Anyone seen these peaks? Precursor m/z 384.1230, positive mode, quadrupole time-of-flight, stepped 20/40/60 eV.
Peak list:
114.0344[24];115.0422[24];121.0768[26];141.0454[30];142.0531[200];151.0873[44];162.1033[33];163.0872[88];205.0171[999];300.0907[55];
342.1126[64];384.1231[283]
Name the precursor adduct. [M+H]+
Which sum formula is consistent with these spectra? C19H18ClN5O2
Propose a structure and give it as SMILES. Cc1nnc(C23CCC2CCN3C(=O)c2ccn(-c3cccc(Cl)c3)n2)o1
